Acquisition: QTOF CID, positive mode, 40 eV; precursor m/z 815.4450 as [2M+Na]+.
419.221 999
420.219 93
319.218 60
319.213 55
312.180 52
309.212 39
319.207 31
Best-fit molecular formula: C21H28N6O2. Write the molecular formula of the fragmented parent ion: C42H56N12NaO4+. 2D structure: Cc1ncc(C(=O)N2CCCC(N(C)C(=O)c3cnc(C)nc3C)CC2)c(C)n1.
